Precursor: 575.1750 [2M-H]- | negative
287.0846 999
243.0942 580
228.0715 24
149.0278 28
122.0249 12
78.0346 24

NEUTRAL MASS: 288.0910
FORMULA: C15H13FN2O3
FRAGMENTS: 243.0942 C14H12FN2O-
GROUPS: carboxylic acid; amide; benzene ring; pyridine; aryl fluoride
SMILES: CC(NC(=O)c1ccnc(C(=O)O)c1)c1ccc(F)cc1
INSTRUMENT: Bruker timsTOF Pro 2
COLLISION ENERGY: stepped 20/40/60 eV
CCS: 230.3
